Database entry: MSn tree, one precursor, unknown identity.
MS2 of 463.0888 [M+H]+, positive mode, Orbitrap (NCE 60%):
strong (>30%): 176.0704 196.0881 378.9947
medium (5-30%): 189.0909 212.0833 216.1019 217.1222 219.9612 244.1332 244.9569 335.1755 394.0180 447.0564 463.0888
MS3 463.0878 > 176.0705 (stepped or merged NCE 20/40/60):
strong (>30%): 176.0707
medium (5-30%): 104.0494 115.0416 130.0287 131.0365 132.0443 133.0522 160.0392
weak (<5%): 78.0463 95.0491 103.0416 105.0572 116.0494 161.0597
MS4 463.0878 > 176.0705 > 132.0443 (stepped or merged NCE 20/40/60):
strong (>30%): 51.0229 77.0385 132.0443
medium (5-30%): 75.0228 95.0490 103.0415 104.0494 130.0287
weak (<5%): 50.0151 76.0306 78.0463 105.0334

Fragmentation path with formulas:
C21H24IN2O2+ -(C11H14IN)-> C10H10NO2+ -(C2H4O)-> C8H6NO+
{"formula": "C21H23IN2O2", "smiles": "COc1cc2c(cc1OC)C(Nc1ccc(I)cc1)=NC1(CCCC1)C2", "name": "N-(6,7-dimethoxy-3,4-dihydrospiro[isoquinoline-3,1'-cyclopentane]-1(2H)-ylidene)-4-iodoaniline"}
